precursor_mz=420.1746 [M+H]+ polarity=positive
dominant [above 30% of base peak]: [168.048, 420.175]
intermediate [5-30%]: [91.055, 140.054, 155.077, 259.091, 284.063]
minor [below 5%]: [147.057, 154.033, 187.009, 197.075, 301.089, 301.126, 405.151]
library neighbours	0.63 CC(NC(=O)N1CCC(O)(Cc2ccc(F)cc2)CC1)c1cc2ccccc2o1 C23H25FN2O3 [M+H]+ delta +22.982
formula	C24H25N3O2S
fragments	259.091 C14H15N2OS+, 168.048 C8H10NOS+, 140.054 C7H10NS+, 91.055 C7H7+
diagnostic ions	91.055 = benzyl/tropylium
rdbe	14
smiles	Cc1nc(C(C)C)sc1C(=O)N1CCC(=O)N(Cc2ccccc2)c2ccccc21
instrument	Bruker timsTOF Pro 2
collision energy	40 eV
ccs	190.6
